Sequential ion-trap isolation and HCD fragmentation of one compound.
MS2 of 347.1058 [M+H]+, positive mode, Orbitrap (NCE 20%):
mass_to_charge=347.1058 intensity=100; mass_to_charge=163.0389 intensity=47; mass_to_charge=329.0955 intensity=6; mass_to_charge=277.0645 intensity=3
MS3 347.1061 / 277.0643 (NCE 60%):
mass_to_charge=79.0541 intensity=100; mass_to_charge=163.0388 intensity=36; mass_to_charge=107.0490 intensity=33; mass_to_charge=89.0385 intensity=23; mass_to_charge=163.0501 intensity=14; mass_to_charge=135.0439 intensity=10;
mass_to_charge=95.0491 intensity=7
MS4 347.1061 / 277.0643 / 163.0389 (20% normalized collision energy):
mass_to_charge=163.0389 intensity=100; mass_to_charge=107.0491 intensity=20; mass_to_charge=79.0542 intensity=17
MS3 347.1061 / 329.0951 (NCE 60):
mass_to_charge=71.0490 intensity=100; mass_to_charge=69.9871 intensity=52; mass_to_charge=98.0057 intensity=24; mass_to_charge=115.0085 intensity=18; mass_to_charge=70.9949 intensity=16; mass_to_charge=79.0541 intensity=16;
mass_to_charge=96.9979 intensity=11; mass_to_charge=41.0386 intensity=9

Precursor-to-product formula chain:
C17H19N2O4S+, minus C4H6O gives C13H13N2O3S+, minus C4H6N2S gives C9H7O3+
C17H19N2O4S+, minus H2O gives C17H17N2O3S+
Question: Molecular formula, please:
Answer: C17H18N2O4S
Question: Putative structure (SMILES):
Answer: O=C(O)Cc1cccc(C(=O)Nc2ncc(CC3CCCO3)s2)c1
